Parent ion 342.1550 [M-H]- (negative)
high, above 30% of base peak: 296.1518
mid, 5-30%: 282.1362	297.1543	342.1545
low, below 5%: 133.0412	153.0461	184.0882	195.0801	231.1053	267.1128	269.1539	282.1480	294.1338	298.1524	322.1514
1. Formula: C15H20F3N5O
2. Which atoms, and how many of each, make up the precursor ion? C15H19F3N5O-
3. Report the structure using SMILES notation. CN1CC(C(=O)Nc2cncnc2N2CCCC2)C(C(F)(F)F)C1
4. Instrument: Bruker timsTOF Pro 2
5. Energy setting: stepped 20/40/60 eV
6. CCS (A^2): 185.4
